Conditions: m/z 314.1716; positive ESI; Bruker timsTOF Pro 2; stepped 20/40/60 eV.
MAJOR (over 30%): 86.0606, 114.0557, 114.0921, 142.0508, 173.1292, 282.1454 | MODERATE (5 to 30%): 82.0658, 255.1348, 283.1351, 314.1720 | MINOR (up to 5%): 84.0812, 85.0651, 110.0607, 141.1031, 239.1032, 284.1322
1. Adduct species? [M+H]+
2. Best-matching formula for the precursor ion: C14H24N3O5+
3. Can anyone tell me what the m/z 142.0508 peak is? C6H8NO3+
4. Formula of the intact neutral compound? C14H23N3O5
5. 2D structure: C1COCC(=O)N1CC(=O)N1CCCC1(COC)C(=O)NC
